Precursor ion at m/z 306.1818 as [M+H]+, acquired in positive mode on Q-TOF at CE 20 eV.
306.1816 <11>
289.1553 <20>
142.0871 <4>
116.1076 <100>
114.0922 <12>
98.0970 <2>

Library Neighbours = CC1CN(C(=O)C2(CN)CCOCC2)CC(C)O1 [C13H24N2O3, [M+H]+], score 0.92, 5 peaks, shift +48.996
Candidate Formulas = C16H23N3O3 (+1.9 ppm), C11H24ClN7O (+4.7 ppm), C13H27N3O3S (-9.1 ppm), C11H21F2N7O (-10.0 ppm); 16 CHNOPSFCl formulas within 10 ppm
Formula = C16H23N3O3
Fragments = 289.1553 C16H21N2O3+; 142.0871 C7H12NO2+; 116.1076 C6H14NO+; 114.0922 C6H12NO+
Smiles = CC1CN(C(=O)NCCc2cccc(C(N)=O)c2)CCCO1
